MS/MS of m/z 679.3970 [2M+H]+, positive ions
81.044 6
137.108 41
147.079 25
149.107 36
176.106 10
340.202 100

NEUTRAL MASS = 339.1947
FORMULA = C20H25N3O2
FRAGMENTS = 340.202 C20H26N3O2+, 149.107 C9H13N2+, 137.108 C8H13N2+
SMILES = COc1cccc2c1C(C(=O)NCc1cnn(CC3CCC3)c1)CC2
INSTRUMENT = Bruker timsTOF Pro 2
COLLISION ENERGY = 20/40/60 eV combined
CCS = 261.2
